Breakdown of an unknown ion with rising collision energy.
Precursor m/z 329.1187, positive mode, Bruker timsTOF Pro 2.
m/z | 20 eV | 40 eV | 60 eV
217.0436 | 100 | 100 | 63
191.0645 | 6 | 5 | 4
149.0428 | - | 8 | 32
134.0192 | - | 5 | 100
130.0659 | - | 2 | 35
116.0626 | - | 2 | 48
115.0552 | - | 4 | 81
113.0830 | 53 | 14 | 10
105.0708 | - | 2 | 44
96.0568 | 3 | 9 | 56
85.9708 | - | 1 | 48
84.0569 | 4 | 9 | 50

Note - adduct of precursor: [M+H]+
Predicted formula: C15H16N6OS
Translate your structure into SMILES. c1(C)ccccc1-c1cnc(NC(=O)NCc2ncnn2C)s1
